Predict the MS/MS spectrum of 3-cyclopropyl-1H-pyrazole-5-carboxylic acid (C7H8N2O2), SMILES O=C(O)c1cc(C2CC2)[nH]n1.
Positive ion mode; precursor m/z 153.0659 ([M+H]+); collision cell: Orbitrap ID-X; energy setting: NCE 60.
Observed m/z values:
95.049:999 53.038:995 53.002:786 51.023:398 77.038:359 105.045:219[C6H5N2+] 67.029:143[C3H3N2+] 80.049:101
